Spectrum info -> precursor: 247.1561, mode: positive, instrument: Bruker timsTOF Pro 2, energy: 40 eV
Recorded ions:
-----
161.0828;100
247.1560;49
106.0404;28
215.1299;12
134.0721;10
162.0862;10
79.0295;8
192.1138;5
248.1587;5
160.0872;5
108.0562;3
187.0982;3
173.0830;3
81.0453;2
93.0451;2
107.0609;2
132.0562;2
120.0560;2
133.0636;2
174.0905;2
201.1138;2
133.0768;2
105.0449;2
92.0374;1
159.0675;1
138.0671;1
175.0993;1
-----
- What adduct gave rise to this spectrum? [M+H]+
- What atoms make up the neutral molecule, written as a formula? C13H18N4O
- Structure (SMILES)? CCc1nc(C#N)cc(N2CCC(OC)CC2)n1
- What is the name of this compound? 2-ethyl-6-(4-methoxypiperidin-1-yl)pyrimidine-4-carbonitrile
